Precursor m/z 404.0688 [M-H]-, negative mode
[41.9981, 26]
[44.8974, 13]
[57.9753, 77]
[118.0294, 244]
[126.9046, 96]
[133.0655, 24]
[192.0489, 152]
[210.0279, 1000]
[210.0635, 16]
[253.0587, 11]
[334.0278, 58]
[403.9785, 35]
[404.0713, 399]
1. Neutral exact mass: 405.0759
2. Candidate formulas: C12H14F2N7O5P (-0.3 ppm), C19H14F3N3O2S (+0.5 ppm), C10H17F2N5O8S (-1.3 ppm), C12H21ClFN3O7S (-3.0 ppm), C13H17Cl2F4N5O (+3.6 ppm); 105 CHNOPSFCl formulas within 5 ppm
3. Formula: C19H14F3N3O2S
4. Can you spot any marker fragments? 41.9981 = cyanate
5. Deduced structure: CC1(C)C(=O)N(c2ccc(C#N)c(C(F)(F)F)c2)C(=S)N1c1ccc(O)cc1
6. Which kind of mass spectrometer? Orbitrap ID-X
7. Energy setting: NCE 20/30/45/60 merged
